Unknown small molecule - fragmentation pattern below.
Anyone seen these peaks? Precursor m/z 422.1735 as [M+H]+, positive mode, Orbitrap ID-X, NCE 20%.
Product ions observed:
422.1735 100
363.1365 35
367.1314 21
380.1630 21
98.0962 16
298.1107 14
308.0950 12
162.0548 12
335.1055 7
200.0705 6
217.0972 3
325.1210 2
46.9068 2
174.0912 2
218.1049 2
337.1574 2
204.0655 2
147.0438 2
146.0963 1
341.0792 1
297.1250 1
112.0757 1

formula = C20H27N3O5S
smiles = CCc1noc(NC(C)=O)c1-c1ccc(OC)c(S(=O)(=O)N2CCC(C)CC2)c1
name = N-(3-ETHYL-4-{4-METHOXY-3-[(4-METHYLPIPERIDIN-1-YL)SULFONYL]PHENYL}-1,2-OXAZOL-5-YL)ACETAMIDE
